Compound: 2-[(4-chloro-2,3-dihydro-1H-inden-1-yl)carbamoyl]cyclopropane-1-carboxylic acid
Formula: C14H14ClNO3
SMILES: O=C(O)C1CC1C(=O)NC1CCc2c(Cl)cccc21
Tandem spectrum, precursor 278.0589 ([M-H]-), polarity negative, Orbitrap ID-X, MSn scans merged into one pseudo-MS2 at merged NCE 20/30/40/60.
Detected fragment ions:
m/z;intensité;attribution
41.9981;23;CNO-
84.0451;54;C4H6NO-
149.0159;100;C9H6Cl-
234.0684;49;C13H13ClNO-
260.0476;3;C14H11ClNO2-
278.0581;62;C14H13ClNO3-
